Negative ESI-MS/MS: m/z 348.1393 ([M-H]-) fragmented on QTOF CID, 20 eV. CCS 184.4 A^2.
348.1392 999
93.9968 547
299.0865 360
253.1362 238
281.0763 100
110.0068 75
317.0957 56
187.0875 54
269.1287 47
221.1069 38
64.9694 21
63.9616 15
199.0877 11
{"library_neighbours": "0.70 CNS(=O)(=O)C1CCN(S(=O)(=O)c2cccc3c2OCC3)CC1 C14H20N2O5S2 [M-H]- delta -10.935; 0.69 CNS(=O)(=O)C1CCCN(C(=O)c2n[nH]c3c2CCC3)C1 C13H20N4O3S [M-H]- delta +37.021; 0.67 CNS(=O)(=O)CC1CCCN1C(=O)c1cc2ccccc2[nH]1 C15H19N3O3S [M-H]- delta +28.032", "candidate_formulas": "C25H19NO (-0.3 ppm), C17H23N3O3S (+1.6 ppm), C17H23F4NS (-6.2 ppm), C16H26Cl2FN3 (-6.3 ppm), C13H25ClN5O2P (+9.0 ppm); 62 CHNOPSFCl formulas within 10 ppm", "formula": "C17H23N3O3S", "fragments": "317.0957 C16H17N2O3S-, 299.0865 C16H15N2O2S-, 253.1362 C16H17N2O-, 187.0875 C11H11N2O-, 93.9968 CH4NO2S-", "neutral_losses": "CH5N (methylamine) to 317.0957", "smiles": "CNS(=O)(=O)C1CCN(C(=O)c2cc3c(C)cc(C)cc3[nH]2)CC1"}
